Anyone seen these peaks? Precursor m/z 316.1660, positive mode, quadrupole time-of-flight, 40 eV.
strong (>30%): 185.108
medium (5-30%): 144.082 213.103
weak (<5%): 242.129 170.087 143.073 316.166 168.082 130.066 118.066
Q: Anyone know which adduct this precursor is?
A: [M+H]+
Q: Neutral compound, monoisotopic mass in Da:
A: 315.1583
Q: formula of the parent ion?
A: C17H22N3O3+
Q: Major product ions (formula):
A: 213.103 C13H13N2O+, 185.108 C12H13N2+
Q: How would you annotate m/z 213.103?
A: C13H13N2O+
Q: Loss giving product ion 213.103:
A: C4H9NO2
Q: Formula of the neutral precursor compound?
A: C17H21N3O3
Q: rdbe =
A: 9
Q: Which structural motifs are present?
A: carboxylic acid; amide; benzene ring; pyrazole
Q: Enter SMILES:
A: O=C(Cc1c(C)nn(-c2ccccc2)c1C)NCC(C)C(=O)O
